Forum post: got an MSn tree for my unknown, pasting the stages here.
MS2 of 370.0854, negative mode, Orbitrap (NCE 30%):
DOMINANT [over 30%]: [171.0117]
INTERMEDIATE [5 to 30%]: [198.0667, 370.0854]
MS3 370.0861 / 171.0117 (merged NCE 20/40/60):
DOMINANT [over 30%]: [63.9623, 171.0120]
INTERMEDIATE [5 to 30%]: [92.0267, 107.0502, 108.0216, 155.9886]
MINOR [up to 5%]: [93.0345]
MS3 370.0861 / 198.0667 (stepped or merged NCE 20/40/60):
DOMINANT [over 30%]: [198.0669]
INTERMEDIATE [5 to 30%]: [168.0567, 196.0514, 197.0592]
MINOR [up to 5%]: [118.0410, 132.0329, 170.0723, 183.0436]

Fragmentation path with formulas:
C18H16N3O4S-, minus C11H9N3O gives C7H7O3S-
C18H16N3O4S-, minus C7H8O3S gives C11H8N3O-
How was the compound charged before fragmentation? [M-H]-. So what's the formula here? C18H17N3O4S. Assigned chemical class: Benzene and substituted derivatives / Benzenesulfonamides. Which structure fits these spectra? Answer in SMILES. COc1ccc(S(=O)(=O)Nc2cccnc2Nc2ccc(O)cc2)cc1.
